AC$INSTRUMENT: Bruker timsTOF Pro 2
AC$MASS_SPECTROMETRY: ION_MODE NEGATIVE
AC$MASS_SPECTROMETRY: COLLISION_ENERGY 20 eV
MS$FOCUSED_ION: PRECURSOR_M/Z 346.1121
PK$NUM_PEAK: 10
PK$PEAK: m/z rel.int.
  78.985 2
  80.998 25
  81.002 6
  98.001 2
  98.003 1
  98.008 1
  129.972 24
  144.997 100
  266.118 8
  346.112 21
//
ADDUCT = [M-H]-
FORMULA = C18H21NO4S
SMILES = CC1(C)CC1(CNC(=O)c1ccc(S(C)(=O)=O)o1)c1ccccc1
